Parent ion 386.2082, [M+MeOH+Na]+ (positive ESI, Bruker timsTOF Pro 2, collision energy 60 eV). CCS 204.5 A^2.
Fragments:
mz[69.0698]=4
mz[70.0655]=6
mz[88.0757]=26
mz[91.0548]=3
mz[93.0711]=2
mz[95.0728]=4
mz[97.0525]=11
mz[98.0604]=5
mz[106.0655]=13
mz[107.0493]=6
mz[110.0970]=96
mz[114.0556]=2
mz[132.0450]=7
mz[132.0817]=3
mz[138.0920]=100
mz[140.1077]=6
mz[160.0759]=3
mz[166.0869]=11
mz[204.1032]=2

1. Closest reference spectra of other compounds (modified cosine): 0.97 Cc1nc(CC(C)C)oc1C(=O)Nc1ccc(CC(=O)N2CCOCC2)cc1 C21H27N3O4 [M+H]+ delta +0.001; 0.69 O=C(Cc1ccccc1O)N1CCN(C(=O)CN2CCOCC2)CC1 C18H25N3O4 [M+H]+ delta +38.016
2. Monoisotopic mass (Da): 331.1930
3. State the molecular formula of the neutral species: C15H29N3O3S
4. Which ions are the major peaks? 140.1077 C8H14NO+, 138.0920 C8H12NO+, 110.0970 C7H12N+, 107.0493 C7H7O+, 106.0655 C7H8N+, 98.0604 C5H8NO+, 97.0525 C5H7NO+, 70.0655 C4H8N+
5. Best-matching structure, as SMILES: CCS(=O)(=O)N1CC(CNC(=O)N2CCCC(C)(C)CC2)C1
